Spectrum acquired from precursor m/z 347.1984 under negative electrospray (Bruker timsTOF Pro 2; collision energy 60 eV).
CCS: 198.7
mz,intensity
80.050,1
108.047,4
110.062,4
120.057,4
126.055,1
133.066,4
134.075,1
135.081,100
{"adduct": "[M-H]-", "candidate_formulas": "C12H25F5N6 (-1.2 ppm), C19H28N2O4 (+2.2 ppm), C9H26F2N8O4 (+3.4 ppm), C14H28F4N2O3 (+5.9 ppm), C15H30FN4O2P (-9.7 ppm); 31 CHNOPSFCl formulas within 10 ppm", "formula": "C19H28N2O4", "rdbe": "7", "smiles": "Cc1cc(C)c(C)c(OCCC(=O)NCC2(C(N)=O)CCOCC2)c1"}
